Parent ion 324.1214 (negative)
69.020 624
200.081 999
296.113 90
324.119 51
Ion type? [M-H]-. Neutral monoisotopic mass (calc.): 325.1287. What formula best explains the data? C15H15N7O2. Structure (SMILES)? Cn1ccnc1C(=O)c1ccc(NC(=O)CCn2cnnn2)cc1. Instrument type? Orbitrap ID-X. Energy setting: NCE 20%.
